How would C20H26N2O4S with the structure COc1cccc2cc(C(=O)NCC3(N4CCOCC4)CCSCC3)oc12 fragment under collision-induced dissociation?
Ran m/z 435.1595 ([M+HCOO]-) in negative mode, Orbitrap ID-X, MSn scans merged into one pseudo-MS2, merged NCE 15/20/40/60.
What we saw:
major (>30%): 132.022 [C8H4O2-], 147.045 [C9H7O2-], 389.154 [C20H25N2O4S-]
moderate (5-30%): 44.998
minor (<5%): 104.027 [C7H4O-], 117.034 [C8H5O-], 146.037 [C9H6O2-]
